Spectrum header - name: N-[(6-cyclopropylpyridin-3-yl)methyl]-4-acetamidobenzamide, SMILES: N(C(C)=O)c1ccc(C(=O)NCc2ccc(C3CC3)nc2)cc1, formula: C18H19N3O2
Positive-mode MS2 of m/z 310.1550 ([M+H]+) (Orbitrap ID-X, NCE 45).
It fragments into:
105.070 3
117.057 6 C8H7N+
120.044 75 C7H6NO+
120.081 2 C8H10N+
121.028 24
131.073 4 C9H9N+
132.081 95 C9H10N+
147.092 4 C9H11N2+
149.107 27 C9H13N2+
150.091 2
162.055 100 C9H8NO2+
250.134 4 C16H16N3+
251.118 4 C16H15N2O+
268.145 6 C16H18N3O+
292.145 14 C18H18N3O+
310.155 49 C18H20N3O2+
